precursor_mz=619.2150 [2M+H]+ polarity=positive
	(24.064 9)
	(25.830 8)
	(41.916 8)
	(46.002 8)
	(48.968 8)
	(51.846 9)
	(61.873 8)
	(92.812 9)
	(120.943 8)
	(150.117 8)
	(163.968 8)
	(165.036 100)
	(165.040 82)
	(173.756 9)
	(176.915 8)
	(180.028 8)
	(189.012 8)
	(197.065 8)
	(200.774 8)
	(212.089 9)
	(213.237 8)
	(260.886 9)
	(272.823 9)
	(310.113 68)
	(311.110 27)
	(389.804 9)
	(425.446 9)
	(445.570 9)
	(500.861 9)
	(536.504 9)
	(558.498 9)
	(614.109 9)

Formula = C15H19NO4S
Smiles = c12scc(C(=O)N3CCOCC3CC(=O)O)c1CCCC2
Instrument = Bruker timsTOF Pro 2
Collision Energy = 20/40/60 eV combined
Ccs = 230.3
